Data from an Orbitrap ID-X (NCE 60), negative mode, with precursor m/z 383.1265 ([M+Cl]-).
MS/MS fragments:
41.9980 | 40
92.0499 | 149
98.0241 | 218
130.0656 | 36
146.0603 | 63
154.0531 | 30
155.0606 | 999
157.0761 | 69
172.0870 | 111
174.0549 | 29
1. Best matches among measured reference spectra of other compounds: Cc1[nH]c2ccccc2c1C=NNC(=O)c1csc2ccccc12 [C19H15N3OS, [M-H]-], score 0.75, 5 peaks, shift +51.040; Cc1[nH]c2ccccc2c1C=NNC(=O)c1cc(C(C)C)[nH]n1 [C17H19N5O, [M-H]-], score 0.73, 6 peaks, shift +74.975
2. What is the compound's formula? C20H20N4O2
3. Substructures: amide, benzene ring, indole
4. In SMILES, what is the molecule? Cc1[nH]c2ccccc2c1C=NNC(=O)CCC(=O)Nc1ccccc1
